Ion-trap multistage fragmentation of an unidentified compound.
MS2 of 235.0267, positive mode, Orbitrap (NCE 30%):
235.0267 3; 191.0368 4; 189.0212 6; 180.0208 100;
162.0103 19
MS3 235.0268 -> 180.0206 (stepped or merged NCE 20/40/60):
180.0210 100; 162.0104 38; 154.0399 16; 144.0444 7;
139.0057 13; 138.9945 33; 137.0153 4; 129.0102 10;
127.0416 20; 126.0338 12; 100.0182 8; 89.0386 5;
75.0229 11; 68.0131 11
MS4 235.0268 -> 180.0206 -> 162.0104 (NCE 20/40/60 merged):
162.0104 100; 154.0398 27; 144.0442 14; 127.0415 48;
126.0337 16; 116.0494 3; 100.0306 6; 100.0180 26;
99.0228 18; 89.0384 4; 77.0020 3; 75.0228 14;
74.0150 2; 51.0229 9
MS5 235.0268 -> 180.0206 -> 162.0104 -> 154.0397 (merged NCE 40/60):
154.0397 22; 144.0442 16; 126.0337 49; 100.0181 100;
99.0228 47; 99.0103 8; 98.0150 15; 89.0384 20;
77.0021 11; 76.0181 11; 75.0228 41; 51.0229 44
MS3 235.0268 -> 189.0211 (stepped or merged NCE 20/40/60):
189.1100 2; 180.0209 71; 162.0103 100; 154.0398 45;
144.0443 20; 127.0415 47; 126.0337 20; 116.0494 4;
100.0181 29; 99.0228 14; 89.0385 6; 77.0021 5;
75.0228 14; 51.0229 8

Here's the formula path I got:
C11H8ClN2O2+ -(C2HNO)-> C9H7ClNO+ -(H2O)-> C9H5ClN+
C11H8ClN2O2+ -(CH2O2)-> C10H6ClN2+
1. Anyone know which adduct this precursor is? [M+H]+
2. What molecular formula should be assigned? C11H7ClN2O2
3. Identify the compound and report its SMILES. O=C(O)c1cc(-c2ccccc2Cl)ncn1
